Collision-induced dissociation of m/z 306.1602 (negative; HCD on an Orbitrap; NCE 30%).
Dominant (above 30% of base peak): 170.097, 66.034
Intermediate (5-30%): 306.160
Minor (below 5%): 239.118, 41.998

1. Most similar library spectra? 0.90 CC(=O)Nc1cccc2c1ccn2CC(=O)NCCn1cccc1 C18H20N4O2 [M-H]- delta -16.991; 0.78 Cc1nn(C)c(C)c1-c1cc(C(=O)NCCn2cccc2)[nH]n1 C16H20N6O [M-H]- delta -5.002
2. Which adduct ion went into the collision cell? [M-H]-
3. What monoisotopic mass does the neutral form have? 307.1685
4. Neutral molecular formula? C19H21N3O
5. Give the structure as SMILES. c1(C(C)C)cc(C(=O)NCCn2cccc2)c2ccccc2n1
